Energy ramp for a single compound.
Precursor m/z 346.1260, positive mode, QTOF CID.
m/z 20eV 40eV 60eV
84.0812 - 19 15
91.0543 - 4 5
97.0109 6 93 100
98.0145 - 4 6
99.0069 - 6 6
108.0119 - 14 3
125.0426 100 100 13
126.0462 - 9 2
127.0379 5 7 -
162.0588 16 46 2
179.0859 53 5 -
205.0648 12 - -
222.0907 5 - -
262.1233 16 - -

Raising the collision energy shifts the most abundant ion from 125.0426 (C7H9S+) to 97.0109 (C5H5S+).
1. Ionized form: [M+H]+
2. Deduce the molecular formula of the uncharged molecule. C14H23N3O3S2
3. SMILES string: CCC(NC(=O)NC1CCN(S(C)(=O)=O)CC1)c1cccs1
